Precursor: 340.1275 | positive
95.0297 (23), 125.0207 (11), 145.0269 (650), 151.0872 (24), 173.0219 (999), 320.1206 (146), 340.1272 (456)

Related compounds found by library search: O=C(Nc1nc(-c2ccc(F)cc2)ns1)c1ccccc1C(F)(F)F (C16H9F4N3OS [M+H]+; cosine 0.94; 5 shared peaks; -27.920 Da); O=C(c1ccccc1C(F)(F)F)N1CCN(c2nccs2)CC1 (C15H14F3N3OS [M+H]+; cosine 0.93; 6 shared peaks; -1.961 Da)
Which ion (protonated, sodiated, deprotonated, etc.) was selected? [M+H]+
What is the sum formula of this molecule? C16H16F3N3O2
Q: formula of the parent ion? C16H17F3N3O2+
Write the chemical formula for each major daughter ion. 320.1206 C16H16F2N3O2+, 173.0219 C8H4F3O+, 145.0269 C7H4F3+
Name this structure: 3-(3-methyl-1,2,4-oxadiazol-5-yl)-1-[2-(trifluoromethyl)benzoyl]piperidine
Annotated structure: O=C(c1ccccc1C(F)(F)F)N1CCCC(c2nc(C)no2)C1
MS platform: Bruker timsTOF Pro 2
Collision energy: 20/40/60 eV combined
Collision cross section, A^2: 163.7
